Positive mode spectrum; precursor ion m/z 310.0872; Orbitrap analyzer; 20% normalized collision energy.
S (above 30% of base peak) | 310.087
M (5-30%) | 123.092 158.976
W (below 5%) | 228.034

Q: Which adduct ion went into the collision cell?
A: [M+H]+
Q: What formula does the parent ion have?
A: C15H18Cl2N3+
Q: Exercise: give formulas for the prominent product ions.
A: 228.034 C11H12Cl2N+, 158.976 C7H5Cl2+, 123.092 C7H11N2+
Q: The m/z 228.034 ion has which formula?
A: C11H12Cl2N+
Q: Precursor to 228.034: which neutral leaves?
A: C4H6N2
Q: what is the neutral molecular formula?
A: C15H17Cl2N3
Q: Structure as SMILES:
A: Cc1nccn1CC1CN(Cc2ccc(Cl)cc2Cl)C1
